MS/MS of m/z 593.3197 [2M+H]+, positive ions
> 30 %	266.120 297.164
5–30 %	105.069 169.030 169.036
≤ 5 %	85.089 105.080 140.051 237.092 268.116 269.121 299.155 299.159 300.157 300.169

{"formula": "C15H24N2O2S", "groups": "secondary amine; sulfonamide; benzene ring; piperidine", "smiles": "CNCC1CCN(S(=O)(=O)c2ccc(C)cc2C)CC1", "instrument": "Bruker timsTOF Pro 2", "collision_energy": "stepped 20/40/60 eV", "ccs": "242.8"}
